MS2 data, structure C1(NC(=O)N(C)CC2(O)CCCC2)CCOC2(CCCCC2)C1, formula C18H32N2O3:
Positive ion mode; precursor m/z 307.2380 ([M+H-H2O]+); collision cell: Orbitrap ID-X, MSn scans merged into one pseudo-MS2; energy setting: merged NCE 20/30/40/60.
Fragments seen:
44.0495|30;79.0541|36;81.0697|71;112.1120|69;138.0913|34;155.1179|100;211.1445|37;307.2390|84
